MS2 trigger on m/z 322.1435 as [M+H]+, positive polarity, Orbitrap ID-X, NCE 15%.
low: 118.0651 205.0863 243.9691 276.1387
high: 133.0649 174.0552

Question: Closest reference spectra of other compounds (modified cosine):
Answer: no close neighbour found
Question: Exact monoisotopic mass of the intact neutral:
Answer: 321.1365
Question: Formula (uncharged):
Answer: C20H19NO3
Question: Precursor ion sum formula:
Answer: C20H20NO3+
Question: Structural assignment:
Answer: c1cccc2c(C(CC(=O)c3ccc(C)cc3C)C(=O)O)c[nH]c12
Question: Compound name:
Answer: Auxinole
